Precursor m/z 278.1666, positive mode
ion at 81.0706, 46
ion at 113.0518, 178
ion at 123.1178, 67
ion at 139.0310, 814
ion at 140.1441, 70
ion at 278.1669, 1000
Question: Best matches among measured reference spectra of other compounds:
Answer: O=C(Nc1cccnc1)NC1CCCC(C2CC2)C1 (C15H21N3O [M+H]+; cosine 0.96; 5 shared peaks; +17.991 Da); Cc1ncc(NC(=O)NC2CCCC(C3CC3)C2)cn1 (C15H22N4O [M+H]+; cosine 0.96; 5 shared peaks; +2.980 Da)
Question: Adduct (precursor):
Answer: [M+H]+
Question: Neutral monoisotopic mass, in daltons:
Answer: 277.1590
Question: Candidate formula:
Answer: C15H20FN3O
Question: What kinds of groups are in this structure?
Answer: urea; pyridine; aryl fluoride
Question: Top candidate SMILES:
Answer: C1CCC(C2CC2)CC1NC(=O)Nc1ccc(F)nc1
Question: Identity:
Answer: rac-1-[(1R,3S)-3-cyclopropylcyclohexyl]-3-(6-fluoropyridin-3-yl)urea
Question: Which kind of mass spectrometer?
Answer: Bruker timsTOF Pro 2
Question: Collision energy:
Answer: 20 eV
Question: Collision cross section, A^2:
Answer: 175.6
